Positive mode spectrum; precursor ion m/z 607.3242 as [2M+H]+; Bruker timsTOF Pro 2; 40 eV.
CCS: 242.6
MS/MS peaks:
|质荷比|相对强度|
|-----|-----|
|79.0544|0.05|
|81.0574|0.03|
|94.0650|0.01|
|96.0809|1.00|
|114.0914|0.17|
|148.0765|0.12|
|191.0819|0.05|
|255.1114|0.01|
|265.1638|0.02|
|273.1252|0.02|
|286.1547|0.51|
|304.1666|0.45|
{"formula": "C16H21N3O3", "smiles": "CNC(=O)c1ccc(CNC(=O)N2CC(O)(C3CC3)C2)cc1"}
